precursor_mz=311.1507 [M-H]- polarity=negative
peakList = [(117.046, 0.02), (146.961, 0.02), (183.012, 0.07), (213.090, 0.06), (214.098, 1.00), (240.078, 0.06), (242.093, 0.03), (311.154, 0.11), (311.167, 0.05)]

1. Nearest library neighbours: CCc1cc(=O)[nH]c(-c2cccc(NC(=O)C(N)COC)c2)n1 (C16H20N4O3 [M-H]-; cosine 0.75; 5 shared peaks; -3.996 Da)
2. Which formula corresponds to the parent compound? C17H20N4O2
3. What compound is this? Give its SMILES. CCc1cc(=O)nc(-c2cccc(NC(=O)C3CCCN3)c2)[nH]1
4. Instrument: Orbitrap ID-X
5. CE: NCE 45%
